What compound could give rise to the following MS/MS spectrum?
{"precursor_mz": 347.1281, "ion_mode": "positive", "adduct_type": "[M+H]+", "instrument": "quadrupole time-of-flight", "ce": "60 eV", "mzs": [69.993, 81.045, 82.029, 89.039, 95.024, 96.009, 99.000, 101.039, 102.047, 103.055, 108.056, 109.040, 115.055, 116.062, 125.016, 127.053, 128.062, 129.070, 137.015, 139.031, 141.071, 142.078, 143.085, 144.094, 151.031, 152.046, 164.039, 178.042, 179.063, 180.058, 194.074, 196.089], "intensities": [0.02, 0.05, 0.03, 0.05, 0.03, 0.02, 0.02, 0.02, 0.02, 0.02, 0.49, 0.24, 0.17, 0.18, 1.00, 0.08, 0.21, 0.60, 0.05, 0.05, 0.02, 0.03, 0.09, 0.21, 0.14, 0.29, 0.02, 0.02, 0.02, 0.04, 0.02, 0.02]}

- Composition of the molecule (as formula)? C17H19ClN4O2
- Notes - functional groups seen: methoxy; urea; benzene ring; piperidine; pyrimidine; aryl chloride
- Best-matching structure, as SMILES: COc1nccc(NC(=O)N2CCC(c3ccc(Cl)cc3)CC2)n1
- Identified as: 4-(4-chlorophenyl)-N-(2-methoxypyrimidin-4-yl)piperidine-1-carboxamide
